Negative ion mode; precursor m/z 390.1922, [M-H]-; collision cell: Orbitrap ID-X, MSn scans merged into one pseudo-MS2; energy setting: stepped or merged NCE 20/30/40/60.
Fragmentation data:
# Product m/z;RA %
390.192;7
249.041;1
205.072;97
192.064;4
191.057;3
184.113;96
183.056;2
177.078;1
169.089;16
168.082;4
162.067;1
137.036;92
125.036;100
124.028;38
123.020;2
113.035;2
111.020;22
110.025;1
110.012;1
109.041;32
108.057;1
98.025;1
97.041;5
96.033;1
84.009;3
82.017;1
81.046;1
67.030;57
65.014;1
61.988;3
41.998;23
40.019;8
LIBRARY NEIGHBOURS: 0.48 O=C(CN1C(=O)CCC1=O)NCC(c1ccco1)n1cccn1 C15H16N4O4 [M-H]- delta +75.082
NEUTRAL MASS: 391.2008
FORMULA: C22H25N5O2
DIAGNOSTIC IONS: 41.998 = cyanate
CLASS: Indoles and derivatives / Pyrroloindoles
SMILES: C=CC(C)(C)C12CC3C(=O)NC(Cc4cnc[nH]4)C(=O)N3C1Nc1ccccc12
NAME: 3,12-Dihydroroquefortine
